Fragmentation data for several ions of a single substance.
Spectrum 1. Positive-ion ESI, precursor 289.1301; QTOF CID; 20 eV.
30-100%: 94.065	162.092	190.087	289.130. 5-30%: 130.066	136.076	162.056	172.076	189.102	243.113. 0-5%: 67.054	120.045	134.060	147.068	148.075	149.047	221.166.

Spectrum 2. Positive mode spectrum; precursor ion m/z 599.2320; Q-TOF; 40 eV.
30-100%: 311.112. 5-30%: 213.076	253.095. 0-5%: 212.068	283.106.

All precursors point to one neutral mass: 288.1228 from 289.1301 as [M+H]+, 288.1214 from 599.2320 as [2M+Na]+.
Q: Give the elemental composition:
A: C14H16N4O3
Q: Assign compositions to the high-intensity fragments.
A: from the [M+H]+ precursor, 190.087 C11H12NO2+, 162.092 C10H12NO+, 162.056 C9H8NO2+, 136.076 C8H10NO+, 94.065 C6H8N+
Q: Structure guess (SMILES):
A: c1(OC)ccccc1N1CCC(n2cc(CO)nn2)C1=O
